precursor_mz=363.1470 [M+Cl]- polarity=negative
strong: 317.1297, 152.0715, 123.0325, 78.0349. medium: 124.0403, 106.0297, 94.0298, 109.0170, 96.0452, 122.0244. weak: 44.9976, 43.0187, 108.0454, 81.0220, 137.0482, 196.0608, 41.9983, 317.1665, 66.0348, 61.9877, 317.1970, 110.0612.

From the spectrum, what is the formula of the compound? C19H24N2O3
Sum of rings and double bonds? 9
SMILES: CC(C)(C)c1ccc(C(=O)NCCCNC(=O)c2ccco2)cc1
Exam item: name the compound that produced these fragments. N-{3-[(4-tert-butylbenzoyl)amino]propyl}-2-furamide
MS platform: Orbitrap ID-X, MSn scans merged into one pseudo-MS2
Which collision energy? NCE 15/20/40/60 merged
